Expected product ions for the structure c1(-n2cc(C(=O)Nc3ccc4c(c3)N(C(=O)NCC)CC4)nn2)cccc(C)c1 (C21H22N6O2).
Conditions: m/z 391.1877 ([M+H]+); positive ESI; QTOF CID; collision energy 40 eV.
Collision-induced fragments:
# m/z  Abund  Annotation
118.0659  48  C8H8N+
119.0735  38  C8H9N+
130.0660  24  C9H8N+
145.0768  21  C9H9N2+
147.0689  26
147.0922  27  C9H11N2+
157.0767  24  C10H9N2+
158.0612  27  C10H8NO+
161.0717  22  C9H9N2O+
173.0717  63  C10H9N2O+
175.0874  91  C10H11N2O+
185.0724  42  C11H9N2O+
186.0790  61
263.1192  22
264.1508  20
274.1346  22
275.1129  19
290.1298  42  C18H16N3O+
291.1360  25  C16H15N6+
292.1459  100
CCS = 197.0
